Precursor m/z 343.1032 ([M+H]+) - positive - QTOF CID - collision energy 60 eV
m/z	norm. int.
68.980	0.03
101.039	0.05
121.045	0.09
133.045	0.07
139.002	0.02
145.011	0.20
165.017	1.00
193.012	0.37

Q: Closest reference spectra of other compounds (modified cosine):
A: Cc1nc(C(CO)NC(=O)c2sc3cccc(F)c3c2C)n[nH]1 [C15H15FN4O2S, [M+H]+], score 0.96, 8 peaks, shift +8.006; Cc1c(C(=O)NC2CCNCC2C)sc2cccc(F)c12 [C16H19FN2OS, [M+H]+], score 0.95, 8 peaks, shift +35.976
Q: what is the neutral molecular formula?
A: C17H15FN4OS
Q: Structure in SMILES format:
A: Cc1cc(NC(=O)c2sc3ccc(F)cc3c2C)n(CCC#N)n1
